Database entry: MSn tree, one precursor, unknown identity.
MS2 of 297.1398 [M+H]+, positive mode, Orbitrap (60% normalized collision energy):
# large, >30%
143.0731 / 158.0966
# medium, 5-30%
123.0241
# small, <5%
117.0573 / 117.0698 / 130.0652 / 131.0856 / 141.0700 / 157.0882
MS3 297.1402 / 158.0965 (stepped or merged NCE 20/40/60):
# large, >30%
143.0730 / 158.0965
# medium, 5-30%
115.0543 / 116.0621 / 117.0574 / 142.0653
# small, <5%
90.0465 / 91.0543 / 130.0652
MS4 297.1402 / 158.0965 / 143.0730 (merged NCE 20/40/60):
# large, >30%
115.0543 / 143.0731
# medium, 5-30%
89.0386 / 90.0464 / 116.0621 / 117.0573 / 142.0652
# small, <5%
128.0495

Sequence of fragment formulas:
C18H18FN2O+, minus C7H6FNO gives C11H12N+, minus CH3 gives C10H9N+
- Formula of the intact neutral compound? C18H17FN2O
- Annotation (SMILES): Cc1[nH]c2ccccc2c1CCNC(=O)c1ccccc1F
